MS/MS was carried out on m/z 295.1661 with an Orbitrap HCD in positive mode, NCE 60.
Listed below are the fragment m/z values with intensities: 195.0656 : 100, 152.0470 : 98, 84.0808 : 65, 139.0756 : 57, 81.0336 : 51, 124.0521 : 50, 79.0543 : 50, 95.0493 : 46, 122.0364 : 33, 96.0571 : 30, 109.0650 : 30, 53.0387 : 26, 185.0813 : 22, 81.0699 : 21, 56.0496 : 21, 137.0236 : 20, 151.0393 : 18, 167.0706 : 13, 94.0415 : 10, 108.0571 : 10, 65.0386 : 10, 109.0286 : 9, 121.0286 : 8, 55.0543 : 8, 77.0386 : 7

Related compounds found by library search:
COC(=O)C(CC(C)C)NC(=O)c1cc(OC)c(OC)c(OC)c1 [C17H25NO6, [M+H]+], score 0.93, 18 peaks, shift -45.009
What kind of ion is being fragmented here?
[M+H]+
Which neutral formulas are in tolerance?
C12H23FN2O5 (-0.9 ppm), C8H19F5N6 (-1.1 ppm), C15H22N2O4 (+2.9 ppm), C14H27ClO4 (-3.3 ppm), C13H27FN2S2 (-3.9 ppm); 11 CHNOPSFCl formulas within 5 ppm
Composition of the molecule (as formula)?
C15H22N2O4
Q: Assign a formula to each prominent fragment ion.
195.0656 C10H11O4+, 152.0470 C8H8O3+, 139.0756 C8H11O2+, 84.0808 C5H10N+, 81.0336 C5H5O+
Which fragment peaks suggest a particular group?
84.0808 = tetrahydropyridinium (piperidine type)
Structure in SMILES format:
c1c(C(=O)NC2CCCNC2)cc(OC)c(OC)c1OC
Name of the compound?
troxipide
